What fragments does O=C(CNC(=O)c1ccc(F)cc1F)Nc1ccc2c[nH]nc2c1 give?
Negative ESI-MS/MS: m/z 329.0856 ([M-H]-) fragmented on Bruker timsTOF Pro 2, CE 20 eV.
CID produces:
132.057 8 C7H6N3-
144.057 4 C8H6N3-
150.036 19 C8H5FNO-
158.036 18 C8H4N3O-
170.036 3 C9H4N3O-
172.052 2 C9H6N3O-
176.015 5 C9H3FNO2-
187.062 10 C9H7N4O-
196.022 26 C9H4F2NO2-
215.058 100 C10H7N4O2-
226.079 2
238.079 3
265.090 21 C15H10FN4-
266.082 4
281.085 4 C15H10FN4O-
309.080 50 C16H10FN4O2-
329.086 79 C16H11F2N4O2-
